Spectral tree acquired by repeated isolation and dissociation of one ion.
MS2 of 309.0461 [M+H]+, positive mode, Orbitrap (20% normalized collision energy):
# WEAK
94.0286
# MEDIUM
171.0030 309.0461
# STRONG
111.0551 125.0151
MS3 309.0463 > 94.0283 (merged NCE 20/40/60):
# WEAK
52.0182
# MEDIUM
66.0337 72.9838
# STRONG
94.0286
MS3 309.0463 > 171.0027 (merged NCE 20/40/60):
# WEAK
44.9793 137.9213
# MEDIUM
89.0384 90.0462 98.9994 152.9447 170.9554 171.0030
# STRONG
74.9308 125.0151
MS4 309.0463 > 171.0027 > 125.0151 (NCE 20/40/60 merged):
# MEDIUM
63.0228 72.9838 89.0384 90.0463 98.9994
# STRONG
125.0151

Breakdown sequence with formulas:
C14H14ClN2O2S+ -(C9H10ClNOS)-> C5H4NO+
C14H14ClN2O2S+ -(C6H6N2O2)-> C8H8ClS+ -(CH2S)-> C7H6Cl+
{"formula": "C14H13ClN2O2S", "smiles": "S(CC(=O)NN=Cc1ccco1)Cc1ccccc1Cl", "name": "2-[(2-chlorobenzyl)sulfanyl]-N'-(2-furylmethylene)acetohydrazide"}
